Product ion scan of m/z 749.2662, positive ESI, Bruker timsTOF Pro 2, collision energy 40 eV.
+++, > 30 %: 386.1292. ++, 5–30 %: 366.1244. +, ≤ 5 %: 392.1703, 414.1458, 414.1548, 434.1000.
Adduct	[2M+Na]+
Formula	C18H19F2N3O3
